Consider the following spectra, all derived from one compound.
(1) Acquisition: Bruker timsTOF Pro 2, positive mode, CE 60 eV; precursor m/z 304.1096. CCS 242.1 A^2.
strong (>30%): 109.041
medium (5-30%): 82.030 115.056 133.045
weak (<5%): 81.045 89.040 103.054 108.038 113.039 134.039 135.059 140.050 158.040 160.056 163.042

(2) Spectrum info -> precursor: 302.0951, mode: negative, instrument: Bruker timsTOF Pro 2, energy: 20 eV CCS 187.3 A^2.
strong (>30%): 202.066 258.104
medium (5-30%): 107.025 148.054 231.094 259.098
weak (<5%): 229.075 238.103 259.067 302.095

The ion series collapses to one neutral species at 303.1023 from 304.1096 as [M+H]+, 303.1024 from 302.0951 as [M-H]-.
FORMULA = C15H14FN3O3
FRAGMENTS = from the [M+H]+ precursor, 160.056 C10H7FN+, 140.050 C7H7FNO+, 133.045 C9H6F+, 103.054 C8H7+
SMILES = Cn1cc(C(=O)N2CCc3cc(F)c(C(=O)O)cc3C2)cn1
